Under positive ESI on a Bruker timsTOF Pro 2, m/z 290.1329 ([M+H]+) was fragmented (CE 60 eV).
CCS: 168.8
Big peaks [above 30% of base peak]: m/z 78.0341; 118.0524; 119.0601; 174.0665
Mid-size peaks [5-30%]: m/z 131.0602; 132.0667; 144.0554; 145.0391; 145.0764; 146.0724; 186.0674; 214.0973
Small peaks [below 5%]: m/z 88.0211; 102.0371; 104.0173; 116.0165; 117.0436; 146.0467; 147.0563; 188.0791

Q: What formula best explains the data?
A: C15H19N3OS
Q: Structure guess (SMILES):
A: C1(C(C)C)CN(C(=O)c2cnc3ccccn23)CCS1
